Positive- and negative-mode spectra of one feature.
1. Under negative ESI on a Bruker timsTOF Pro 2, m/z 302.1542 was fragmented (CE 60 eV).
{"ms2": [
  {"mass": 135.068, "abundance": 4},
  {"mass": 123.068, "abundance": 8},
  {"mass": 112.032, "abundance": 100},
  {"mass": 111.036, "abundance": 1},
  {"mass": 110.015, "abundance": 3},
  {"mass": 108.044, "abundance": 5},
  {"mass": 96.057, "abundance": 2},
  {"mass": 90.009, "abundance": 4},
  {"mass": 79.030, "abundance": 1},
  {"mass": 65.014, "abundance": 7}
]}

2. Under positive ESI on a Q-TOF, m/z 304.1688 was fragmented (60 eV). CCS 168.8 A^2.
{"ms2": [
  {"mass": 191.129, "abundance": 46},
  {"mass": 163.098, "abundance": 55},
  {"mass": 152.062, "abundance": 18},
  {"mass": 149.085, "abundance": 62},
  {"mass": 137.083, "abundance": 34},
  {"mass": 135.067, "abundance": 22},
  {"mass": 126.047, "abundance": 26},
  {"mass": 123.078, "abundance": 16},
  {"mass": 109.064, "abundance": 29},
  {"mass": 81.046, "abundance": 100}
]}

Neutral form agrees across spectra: 303.1615 from 302.1542 as [M-H]-; 303.1615 from 304.1688 as [M+H]+.
{"formula": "C14H18FN7", "fragments": "from the [M+H]+ precursor, 191.129 C10H15N4+, 163.098 C8H11N4+, 137.083 C6H9N4+, 126.047 C5H5FN3+, 81.046 C4H5N2+", "smiles": "CNc1cc(N2CCCC2CNc2cc(F)ncn2)ncn1", "name": "6-(2-{[(6-fluoropyrimidin-4-yl)amino]methyl}pyrrolidin-1-yl)-N-methylpyrimidin-4-amine"}
